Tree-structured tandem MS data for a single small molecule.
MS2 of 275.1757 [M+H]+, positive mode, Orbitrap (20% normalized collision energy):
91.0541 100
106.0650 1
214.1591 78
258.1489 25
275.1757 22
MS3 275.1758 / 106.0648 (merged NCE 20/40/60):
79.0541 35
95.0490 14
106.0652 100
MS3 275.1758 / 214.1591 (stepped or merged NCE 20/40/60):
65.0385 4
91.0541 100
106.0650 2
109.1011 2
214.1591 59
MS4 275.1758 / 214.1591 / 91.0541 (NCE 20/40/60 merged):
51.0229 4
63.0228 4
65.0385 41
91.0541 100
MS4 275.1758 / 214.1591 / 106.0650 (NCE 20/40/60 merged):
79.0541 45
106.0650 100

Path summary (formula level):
C16H23N2O2+, minus C9H15NO2 gives C7H8N+
C16H23N2O2+, minus CH3NO2 gives C15H20N+, minus C8H13N gives C7H7+
C16H23N2O2+, minus CH3NO2 gives C15H20N+, minus C8H12 gives C7H8N+
{"formula": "C16H22N2O2", "smiles": "C1CCC2(N)CCC1(NC(=O)OCc1ccccc1)C2"}
